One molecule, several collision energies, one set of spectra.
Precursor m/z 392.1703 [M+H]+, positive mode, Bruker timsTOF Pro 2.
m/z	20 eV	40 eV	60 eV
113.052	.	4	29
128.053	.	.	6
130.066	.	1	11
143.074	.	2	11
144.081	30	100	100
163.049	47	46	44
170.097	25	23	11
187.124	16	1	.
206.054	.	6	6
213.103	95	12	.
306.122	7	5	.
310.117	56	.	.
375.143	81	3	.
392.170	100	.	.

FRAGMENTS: 375.143 C19H18F3N4O+, 310.117 C15H15F3N3O+, 213.103 C13H13N2O+, 163.049 C6H6F3N2+
FORMULA: C19H20F3N5O
SMILES: Cn1cc(C(NC(=O)N2CCCn3c(cc4ccccc43)C2)C(F)(F)F)cn1
